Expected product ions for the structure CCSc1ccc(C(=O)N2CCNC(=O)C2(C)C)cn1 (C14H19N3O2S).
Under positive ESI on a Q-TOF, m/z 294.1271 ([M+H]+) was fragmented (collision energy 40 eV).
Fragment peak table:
'110.0064' '279' <C5H4NS+>; '112.0764' '77' <C6H10NO+>; '138.0014' '769' <C6H4NOS+>; '139.0454' '84' <C7H9NS+>; '140.0168' '282' <C6H6NOS+>; '155.0279' '168'; '166.0326' '1000' <C8H8NOS+>; '168.0484' '173' <C8H10NOS+>; '181.0437' '324' <C8H9N2OS+>; '183.0598' '80' <C8H11N2OS+>; '209.0754' '267' <C10H13N2OS+>; '294.1285' '69' <C14H20N3O2S+>
